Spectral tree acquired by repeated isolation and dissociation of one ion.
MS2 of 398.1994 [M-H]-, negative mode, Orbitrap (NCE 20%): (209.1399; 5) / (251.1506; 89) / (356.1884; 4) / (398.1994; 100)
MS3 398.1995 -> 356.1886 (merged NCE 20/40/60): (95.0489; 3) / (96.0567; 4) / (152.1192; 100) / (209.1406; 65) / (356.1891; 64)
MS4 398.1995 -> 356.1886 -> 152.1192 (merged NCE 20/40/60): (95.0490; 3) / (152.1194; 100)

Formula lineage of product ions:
C21H25FN5O2- -(C2H2O)-> C19H23FN5O- -(C11H9FN2O)-> C8H14N3-
Suggest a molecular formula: C21H26FN5O2
Structure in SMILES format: CC(=O)NC(Cc1c[nH]c2cc(F)ccc12)C(=O)Nc1cc(CC(C)(C)C)[nH]n1
